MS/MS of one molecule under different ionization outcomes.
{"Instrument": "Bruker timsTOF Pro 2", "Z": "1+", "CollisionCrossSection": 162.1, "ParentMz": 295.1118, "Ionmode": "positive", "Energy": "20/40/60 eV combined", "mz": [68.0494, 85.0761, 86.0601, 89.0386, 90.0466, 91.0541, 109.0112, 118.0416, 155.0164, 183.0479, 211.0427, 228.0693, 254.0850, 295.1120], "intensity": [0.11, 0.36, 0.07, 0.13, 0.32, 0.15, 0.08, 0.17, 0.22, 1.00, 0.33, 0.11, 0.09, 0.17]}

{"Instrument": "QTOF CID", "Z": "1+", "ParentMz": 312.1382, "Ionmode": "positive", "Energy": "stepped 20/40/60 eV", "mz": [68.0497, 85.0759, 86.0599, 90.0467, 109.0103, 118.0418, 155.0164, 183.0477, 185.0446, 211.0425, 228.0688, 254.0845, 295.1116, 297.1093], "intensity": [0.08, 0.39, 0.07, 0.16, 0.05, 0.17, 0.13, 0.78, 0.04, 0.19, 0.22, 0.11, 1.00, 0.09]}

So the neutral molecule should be 294.1045 from 295.1118 as [M+H]+, 294.1044 from 312.1382 as [M+NH4]+.
FORMULA	C14H18N2O3S
FRAGMENTS	from the [M+H]+ precursor, 211.0427 C10H11O3S+; 183.0479 C9H11O2S+; 155.0164 C7H7O2S+; 90.0466 C7H6+; 85.0761 C4H9N2+
SMILES	CCS(=O)(=O)c1cccc(CC(=O)NC(C)CC#N)c1
